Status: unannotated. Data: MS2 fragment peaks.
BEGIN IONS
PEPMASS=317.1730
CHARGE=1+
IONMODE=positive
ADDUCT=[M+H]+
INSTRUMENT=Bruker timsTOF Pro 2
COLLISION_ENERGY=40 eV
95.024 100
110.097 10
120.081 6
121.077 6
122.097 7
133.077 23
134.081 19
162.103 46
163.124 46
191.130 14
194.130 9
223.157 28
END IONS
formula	C15H20N6O2
smiles	COCc1n[nH]c(C2CN(C(=O)c3cn[nH]c3)CC2C2CC2)n1
